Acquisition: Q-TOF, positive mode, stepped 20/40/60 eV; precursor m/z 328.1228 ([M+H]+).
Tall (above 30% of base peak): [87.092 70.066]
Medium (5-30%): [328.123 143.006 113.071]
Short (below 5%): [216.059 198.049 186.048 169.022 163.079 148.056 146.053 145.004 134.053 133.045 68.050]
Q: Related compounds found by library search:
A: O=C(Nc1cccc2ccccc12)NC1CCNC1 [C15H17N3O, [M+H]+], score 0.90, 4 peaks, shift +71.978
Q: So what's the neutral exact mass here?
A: 327.1150
Q: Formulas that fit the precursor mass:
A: C15H19ClFN3O2 (+1.7 ppm), C13H18FN5O2S (-3.1 ppm), C14H22N3O2PS (-4.6 ppm), C8H13F4N9O (-7.3 ppm), C18H15F2N3O (-8.5 ppm); 47 CHNOPSFCl formulas within 10 ppm
Q: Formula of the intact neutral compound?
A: C15H19ClFN3O2
Q: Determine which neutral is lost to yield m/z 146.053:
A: C5H13ClN3O2
Q: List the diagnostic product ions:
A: 70.066 = pyrrolinium (proline/pyrrolidine immonium)
Q: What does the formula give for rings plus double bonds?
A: 7
Q: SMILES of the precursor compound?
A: O=C(NC1CCNC1)NC1CCOC1c1ccc(Cl)c(F)c1
Q: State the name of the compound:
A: 3-[(2RS,3SR)-2-(4-chloro-3-fluorophenyl)oxolan-3-yl]-1-[(3R)-pyrrolidin-3-yl]urea
